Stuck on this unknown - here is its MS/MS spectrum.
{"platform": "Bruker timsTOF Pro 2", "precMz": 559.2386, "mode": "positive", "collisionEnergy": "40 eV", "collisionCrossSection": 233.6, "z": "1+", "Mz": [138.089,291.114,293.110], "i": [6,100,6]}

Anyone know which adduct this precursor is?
[2M+Na]+
Label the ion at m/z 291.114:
C13H20N2NaO2S+
Give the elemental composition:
C13H20N2O2S
Structural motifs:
alcohol, urea, thiophene
SMILES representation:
CC(NC(=O)NC1(CO)CCCC1)c1cccs1
